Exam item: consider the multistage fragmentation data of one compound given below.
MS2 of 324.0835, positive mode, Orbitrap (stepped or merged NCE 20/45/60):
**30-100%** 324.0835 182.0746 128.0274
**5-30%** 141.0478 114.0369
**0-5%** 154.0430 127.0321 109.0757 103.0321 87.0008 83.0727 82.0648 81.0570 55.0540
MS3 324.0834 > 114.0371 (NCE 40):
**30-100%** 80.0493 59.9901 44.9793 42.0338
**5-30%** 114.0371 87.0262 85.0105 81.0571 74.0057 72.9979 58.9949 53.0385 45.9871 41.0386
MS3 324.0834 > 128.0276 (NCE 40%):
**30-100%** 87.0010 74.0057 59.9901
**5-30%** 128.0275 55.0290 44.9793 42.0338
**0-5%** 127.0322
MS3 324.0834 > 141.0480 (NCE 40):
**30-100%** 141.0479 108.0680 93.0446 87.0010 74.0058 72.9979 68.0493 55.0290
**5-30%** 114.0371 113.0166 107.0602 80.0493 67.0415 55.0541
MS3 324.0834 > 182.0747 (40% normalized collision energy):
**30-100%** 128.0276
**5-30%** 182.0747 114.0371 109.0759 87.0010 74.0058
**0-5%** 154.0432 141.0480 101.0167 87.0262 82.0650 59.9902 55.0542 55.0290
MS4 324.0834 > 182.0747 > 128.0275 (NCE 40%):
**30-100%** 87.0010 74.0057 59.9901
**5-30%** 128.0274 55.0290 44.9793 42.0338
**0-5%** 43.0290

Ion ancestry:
C14H18N3O2S2+ -(C9H10N2O2S)-> C5H8NS+
C14H18N3O2S2+ -(C10H12O2S)-> C4H6N3S+
C14H18N3O2S2+ -(C8H9NO2S)-> C6H9N2S+
C14H18N3O2S2+ -(C6H6O2S)-> C8H12N3S+ -(C4H6)-> C4H6N3S+
How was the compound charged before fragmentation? [M+H]+
Elemental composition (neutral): C14H17N3O2S2
Structure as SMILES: Cc1nsc(N2CCC(S(=O)(=O)c3ccccc3)CC2)n1
